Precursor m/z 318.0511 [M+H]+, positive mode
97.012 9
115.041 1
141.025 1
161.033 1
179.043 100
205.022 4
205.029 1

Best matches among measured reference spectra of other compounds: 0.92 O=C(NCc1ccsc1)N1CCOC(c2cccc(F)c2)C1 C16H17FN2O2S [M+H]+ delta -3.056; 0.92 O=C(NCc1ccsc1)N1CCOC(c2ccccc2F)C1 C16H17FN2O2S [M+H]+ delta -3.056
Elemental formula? C12H10F3N3O2S
Which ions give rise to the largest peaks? 205.022 C7H4F3N2O2+, 179.043 C6H6F3N2O+
Anyone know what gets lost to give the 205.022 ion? C5H7NS
SMILES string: O=C(NCc1ccsc1)Nc1cc(C(F)(F)F)c[nH]c1=O
MS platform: Bruker timsTOF Pro 2
CE: 20 eV
Collision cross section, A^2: 232.4
